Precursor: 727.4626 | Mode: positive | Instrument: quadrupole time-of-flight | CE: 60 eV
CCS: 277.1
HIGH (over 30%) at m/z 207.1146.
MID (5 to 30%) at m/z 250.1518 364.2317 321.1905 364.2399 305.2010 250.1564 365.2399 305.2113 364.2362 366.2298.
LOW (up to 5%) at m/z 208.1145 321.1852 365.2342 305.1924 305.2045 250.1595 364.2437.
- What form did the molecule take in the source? [2M+H]+
- Empirical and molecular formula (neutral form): C18H29N5O3
- What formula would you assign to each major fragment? 364.2362 C18H30N5O3+; 250.1564 C13H20N3O2+; 207.1146 C11H15N2O2+
- Deduced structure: CCn1nc(C(=O)N2CCN(CC(=O)NC)CC2)c2c1C(C)OC(C)C2
